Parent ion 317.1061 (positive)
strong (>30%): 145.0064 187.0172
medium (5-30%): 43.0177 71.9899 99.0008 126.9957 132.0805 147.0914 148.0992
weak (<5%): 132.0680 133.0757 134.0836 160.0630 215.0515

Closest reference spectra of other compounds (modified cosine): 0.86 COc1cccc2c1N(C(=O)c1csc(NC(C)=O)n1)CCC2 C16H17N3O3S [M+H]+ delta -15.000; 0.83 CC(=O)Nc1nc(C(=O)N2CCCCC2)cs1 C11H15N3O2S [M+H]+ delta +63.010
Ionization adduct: [M+H]+
Molecular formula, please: C15H16N4O2S
Fragment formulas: 148.0992 C9H12N2+, 147.0914 C9H11N2+, 126.9957 C4H3N2OS+
Putative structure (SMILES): CC(=O)Nc1nc(C(=O)Nc2ccc3c(c2)N(C)CC3)cs1
Instrument: Orbitrap ID-X
Collision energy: 60% (normalized)
